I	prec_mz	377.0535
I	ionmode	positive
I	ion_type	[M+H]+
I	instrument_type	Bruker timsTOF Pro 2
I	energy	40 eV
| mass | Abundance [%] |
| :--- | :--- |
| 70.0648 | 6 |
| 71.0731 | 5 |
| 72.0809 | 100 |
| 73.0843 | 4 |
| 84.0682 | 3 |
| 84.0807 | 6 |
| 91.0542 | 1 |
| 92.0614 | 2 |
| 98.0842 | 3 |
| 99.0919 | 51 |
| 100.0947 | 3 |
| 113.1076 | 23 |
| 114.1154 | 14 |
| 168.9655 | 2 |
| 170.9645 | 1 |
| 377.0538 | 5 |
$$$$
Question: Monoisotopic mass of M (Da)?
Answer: 376.0456
Question: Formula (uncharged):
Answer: C14H21BrN2O3S
Question: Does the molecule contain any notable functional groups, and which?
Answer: methoxy, tertiary amine, sulfonamide, benzene ring, piperazine, aryl bromide
Question: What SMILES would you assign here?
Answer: CCN1CCN(S(=O)(=O)c2cc(Br)c(C)cc2OC)CC1
